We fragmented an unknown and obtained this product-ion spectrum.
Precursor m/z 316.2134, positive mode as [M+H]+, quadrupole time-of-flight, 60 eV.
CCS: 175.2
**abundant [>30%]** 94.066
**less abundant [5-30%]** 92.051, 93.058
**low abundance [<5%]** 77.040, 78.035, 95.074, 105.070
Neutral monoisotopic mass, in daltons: 315.2059. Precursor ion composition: C17H26N5O+. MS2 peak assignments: 94.066 C6H8N+, 93.058 C6H7N+, 92.051 C6H6N+, 78.035 C5H4N+. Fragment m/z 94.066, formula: C6H8N+. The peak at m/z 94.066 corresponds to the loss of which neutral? C11H18N4O. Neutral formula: C17H25N5O. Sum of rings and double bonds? 8. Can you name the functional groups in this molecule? lactam; secondary amine; imidazole. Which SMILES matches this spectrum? c1(CNCC2CCC(=O)N(C)C2c2nccn2C)ccn(C)c1.
